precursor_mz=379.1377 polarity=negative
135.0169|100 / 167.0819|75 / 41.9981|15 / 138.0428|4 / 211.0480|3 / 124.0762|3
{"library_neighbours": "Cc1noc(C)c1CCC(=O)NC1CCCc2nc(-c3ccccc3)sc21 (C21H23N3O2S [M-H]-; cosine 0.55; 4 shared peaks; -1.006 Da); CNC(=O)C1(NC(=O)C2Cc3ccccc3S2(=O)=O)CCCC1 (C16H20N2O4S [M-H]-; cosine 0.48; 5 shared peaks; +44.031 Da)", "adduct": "[M-H]-", "formula": "C18H19F3N4O2", "diagnostic_ions": "41.9981 = cyanate", "smiles": "CNC(=O)C1(NC(=O)c2cccc(-n3nccc3C(F)(F)F)c2)CCCC1", "instrument": "Orbitrap ID-X", "collision_energy": "45% (normalized)"}
